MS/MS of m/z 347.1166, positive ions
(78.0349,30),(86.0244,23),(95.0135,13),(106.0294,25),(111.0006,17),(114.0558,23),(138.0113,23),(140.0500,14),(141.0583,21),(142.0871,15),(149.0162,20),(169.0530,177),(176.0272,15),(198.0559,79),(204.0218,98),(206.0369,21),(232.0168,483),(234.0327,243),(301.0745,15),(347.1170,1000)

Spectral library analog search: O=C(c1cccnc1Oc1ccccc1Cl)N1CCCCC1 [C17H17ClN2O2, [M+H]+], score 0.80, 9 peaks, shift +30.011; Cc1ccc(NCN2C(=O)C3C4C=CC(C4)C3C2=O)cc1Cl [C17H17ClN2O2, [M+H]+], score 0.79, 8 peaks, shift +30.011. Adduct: [M+H]+. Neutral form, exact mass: 346.1084. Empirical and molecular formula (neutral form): C18H19ClN2O3. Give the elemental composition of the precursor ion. C18H20ClN2O3+. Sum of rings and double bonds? 10. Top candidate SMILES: CCOC1CCN(C(=O)c2ccc(Oc3ccccc3Cl)nc2)C1. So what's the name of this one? 2-(2-chlorophenoxy)-5-[(3S)-3-ethoxypyrrolidine-1-carbonyl]pyridine. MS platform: Bruker timsTOF Pro 2. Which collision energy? stepped 20/40/60 eV. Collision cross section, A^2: 186.3.
